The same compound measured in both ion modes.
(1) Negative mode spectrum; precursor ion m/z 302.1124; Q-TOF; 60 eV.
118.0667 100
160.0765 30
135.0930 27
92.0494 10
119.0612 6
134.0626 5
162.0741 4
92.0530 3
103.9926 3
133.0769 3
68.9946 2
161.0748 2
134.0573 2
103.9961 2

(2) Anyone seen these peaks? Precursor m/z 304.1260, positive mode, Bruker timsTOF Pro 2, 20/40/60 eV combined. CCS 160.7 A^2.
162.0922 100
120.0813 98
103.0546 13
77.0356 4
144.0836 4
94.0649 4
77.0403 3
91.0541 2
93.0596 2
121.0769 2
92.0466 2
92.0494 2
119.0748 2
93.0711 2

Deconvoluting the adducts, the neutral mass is 303.1197 from 302.1124 as [M-H]-, 303.1187 from 304.1260 as [M+H]+.
Formula: C13H16F3N3O2
Fragments: from the [M-H]- precursor, 160.0765 C10H10NO-, 135.0930 C8H11N2-, 118.0667 C8H8N-, 92.0494 C6H6N-
Smiles: CC(=O)Nc1cccc(C(C)NC(=O)NCC(F)(F)F)c1
